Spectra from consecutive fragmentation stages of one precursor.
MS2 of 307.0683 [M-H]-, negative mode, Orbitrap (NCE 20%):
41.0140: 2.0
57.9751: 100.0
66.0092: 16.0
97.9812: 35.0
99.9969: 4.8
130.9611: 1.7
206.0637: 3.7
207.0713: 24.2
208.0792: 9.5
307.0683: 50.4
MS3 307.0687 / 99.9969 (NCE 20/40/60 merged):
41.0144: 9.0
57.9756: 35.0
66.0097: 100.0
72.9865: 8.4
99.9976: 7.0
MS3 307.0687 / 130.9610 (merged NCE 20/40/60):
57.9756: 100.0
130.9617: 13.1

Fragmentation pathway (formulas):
C13H15N4OS2-, minus C11H13NOS gives C2H2N3S-
C13H15N4OS2-, minus C11H14NO gives C2HN3S2-
1. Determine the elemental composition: C13H16N4OS2
2. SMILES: N(C(=O)CSc1nnc(N)s1)c1c(C)cccc1CC
